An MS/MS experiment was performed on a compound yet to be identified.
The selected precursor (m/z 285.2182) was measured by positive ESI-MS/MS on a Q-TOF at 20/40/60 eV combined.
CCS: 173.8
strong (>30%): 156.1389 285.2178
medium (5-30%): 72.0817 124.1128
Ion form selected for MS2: [M+H]+
Molecular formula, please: C15H28N2O3
SMILES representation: COCC1CCCN(C(C)C(=O)NCC2CCCO2)C1
